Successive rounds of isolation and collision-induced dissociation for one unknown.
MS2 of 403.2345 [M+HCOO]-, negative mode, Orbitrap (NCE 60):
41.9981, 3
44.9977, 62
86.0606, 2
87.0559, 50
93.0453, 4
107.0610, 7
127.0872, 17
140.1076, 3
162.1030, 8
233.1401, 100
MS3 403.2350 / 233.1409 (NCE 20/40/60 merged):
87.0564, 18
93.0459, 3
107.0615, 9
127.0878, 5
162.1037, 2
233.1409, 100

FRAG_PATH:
C21H31N4O4-, minus C9H14O3 gives C12H17N4O-
FORMULA	C20H30N4O2
SMILES	N1(c2ccccn2)CCC(NC(=O)C(C)NC(=O)CC2CCCCC2)C1
